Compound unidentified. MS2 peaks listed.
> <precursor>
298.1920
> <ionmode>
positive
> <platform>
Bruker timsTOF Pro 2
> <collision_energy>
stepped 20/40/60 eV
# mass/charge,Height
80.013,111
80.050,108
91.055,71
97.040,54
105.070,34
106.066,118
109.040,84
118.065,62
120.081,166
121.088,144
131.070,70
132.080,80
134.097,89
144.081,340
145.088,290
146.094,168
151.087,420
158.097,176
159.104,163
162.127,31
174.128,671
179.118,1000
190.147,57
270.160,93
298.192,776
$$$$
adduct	[M+H]+
formula	C18H23N3O
smiles	CN1CC(CC)N(C(=O)C2(C#N)CCC2)Cc2ccccc21
